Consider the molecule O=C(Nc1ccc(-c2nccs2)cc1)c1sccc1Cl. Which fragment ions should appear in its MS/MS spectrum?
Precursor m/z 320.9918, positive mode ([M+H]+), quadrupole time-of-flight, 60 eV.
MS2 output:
# s, above 30% of base peak
144.951 [C5H2ClOS+]
# m, 5-30%
149.030	116.957 [C4H2ClS+]	81.988 [C4H2S+]	72.985
# w, below 5%
178.032	177.048 [C9H9N2S+]	175.033 [C9H7N2S+]
Collision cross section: 172.6
